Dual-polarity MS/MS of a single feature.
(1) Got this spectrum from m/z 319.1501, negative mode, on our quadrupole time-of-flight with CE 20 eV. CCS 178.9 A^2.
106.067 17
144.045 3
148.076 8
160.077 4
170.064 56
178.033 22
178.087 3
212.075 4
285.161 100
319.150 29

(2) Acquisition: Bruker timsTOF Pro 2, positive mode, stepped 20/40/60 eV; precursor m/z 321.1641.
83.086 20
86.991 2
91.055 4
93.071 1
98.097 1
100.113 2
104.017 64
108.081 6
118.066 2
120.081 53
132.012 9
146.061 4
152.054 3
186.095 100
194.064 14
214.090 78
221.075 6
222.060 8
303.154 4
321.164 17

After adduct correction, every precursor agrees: 320.1574 from 319.1501 as [M-H]-; 320.1568 from 321.1641 as [M+H]+.
{"formula": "C17H24N2O2S", "fragments": "from the [M+H]+ precursor, 214.090 C10H16NO2S+; 186.095 C9H16NOS+; 120.081 C8H10N+; 104.017 C3H6NOS+; 83.086 C6H11+", "smiles": "Cc1ccc(NC(=O)CSCC(=O)NC2CCCC2C)cc1", "name": "N-(2-methylcyclopentyl)-2-({[(4-methylphenyl)carbamoyl]methyl}sulfanyl)acetamide"}
